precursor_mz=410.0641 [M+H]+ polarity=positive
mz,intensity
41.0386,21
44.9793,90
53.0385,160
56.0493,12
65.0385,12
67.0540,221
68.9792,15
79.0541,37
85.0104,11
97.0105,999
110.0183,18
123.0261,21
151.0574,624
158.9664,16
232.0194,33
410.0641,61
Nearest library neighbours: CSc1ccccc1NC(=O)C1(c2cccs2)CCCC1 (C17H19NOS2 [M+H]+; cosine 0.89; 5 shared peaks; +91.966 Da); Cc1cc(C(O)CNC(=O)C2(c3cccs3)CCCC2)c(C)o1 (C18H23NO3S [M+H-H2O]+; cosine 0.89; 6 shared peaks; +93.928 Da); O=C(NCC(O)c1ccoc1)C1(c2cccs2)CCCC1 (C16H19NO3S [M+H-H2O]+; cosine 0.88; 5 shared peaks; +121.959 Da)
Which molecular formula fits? C19H20ClNO3S2
Total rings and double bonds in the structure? 10
Proposed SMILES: O=C(N1CC(S(=O)(=O)c2ccc(Cl)cc2)C1)C1(c2cccs2)CCCC1
MS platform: Orbitrap ID-X, MSn scans merged into one pseudo-MS2
Collision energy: NCE 20/30/40/60 merged
